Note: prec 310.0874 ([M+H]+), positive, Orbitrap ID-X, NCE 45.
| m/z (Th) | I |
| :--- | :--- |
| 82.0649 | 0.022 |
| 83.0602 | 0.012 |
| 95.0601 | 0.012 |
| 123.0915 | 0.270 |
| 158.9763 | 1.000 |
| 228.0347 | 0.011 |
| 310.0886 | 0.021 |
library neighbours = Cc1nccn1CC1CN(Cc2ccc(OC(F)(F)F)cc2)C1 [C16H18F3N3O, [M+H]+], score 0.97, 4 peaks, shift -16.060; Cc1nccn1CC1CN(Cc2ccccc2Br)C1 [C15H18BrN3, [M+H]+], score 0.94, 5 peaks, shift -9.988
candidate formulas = C15H17Cl2N3 (+0.6 ppm), C9H15N3O9 (-2.3 ppm), C12H18Cl2FN3O (-3.1 ppm); 29 CHNOPSFCl formulas within 5 ppm
formula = C15H17Cl2N3
smiles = Cc1nccn1CC1CN(Cc2ccc(Cl)cc2Cl)C1
name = 1-({1-[(2,4-dichlorophenyl)methyl]azetidin-3-yl}methyl)-2-methyl-1H-imidazole
